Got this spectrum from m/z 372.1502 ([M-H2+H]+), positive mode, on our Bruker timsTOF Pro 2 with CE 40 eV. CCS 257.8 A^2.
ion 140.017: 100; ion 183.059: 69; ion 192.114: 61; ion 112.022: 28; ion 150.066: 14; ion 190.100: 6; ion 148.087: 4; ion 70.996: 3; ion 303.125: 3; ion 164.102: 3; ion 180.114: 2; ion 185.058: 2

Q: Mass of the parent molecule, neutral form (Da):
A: 373.1572
Q: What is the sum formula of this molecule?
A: C18H23N5O2S
Q: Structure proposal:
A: Cc1nc(C)c(C(=O)N2CCOC(c3ccnc(N4CCCC4)n3)C2)s1
